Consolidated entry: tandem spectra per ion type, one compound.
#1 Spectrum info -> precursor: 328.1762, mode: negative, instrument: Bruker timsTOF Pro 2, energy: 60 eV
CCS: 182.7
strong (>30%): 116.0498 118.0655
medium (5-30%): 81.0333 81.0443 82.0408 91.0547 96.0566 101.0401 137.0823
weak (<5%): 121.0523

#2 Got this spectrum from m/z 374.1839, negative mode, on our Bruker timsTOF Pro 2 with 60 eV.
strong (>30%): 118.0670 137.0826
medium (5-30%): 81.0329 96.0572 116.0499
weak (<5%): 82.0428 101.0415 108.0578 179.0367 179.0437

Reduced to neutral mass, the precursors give 329.1835 from 328.1762 as [M-H]-; 329.1857 from 374.1839 as [M+HCOO]-.
Formula: C17H23N5O2. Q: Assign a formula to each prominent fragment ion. from the [M-H]- precursor, 137.0823 C6H9N4-, 118.0655 C8H8N-, 116.0498 C8H6N-, 96.0566 C4H6N3-, 81.0333 C5H5O-. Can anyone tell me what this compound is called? 1-(2-ethoxy-2-phenylethyl)-3-{5H,6H,7H,8H-[1,2,4]triazolo[1,5-a]pyridin-6-yl}urea. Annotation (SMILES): c1ccccc1C(CNC(=O)NC1CCc2ncnn2C1)OCC.
